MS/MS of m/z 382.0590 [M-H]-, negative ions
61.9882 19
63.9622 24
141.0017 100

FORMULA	C17H18FNO4S2
FRAGMENTS	141.0017 C6H5O2S-; 63.9622 O2S-
SMILES	O=S(=O)(c1ccccc1)C1CCN(S(=O)(=O)Cc2cccc(F)c2)C1
INSTRUMENT	Orbitrap ID-X
COLLISION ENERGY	NCE 60%
